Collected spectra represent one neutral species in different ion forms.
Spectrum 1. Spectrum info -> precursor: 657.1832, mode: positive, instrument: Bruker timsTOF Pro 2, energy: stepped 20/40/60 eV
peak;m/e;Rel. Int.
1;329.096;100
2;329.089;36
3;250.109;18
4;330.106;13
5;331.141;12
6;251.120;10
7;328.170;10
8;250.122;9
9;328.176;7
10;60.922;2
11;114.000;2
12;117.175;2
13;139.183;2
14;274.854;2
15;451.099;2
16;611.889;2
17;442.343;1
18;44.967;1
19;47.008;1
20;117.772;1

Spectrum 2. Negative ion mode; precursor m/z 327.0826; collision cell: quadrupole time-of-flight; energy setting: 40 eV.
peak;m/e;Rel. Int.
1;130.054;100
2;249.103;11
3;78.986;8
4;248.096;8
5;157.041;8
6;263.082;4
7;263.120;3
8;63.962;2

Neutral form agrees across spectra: 328.0880 from 657.1832 as [2M+H]+; 328.0899 from 327.0826 as [M-H]-.
What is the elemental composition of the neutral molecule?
C17H16N2O3S
Note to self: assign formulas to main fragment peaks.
from the [2M+H]+ precursor, 329.096 C17H17N2O3S+
Compound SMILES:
CS(=O)(=O)Cc1ccc(C(=O)Nc2ccc3[nH]ccc3c2)cc1
